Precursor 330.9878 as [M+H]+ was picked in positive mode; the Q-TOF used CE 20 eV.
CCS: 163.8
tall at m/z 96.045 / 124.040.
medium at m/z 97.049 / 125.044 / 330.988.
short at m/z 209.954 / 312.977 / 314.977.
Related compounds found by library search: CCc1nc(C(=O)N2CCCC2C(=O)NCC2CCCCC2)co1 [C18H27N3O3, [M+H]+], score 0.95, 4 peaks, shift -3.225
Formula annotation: C12H9BrF2N2O2
Peak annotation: 312.977 C12H8BrF2N2O+, 124.040 C6H6NO2+
SMILES: c1c(Br)cc(F)c(NC(=O)Cc2cc(C)on2)c1F
Name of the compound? N-(4-bromo-2,6-difluorophenyl)-2-(5-methyl-1,2-oxazol-3-yl)acetamide
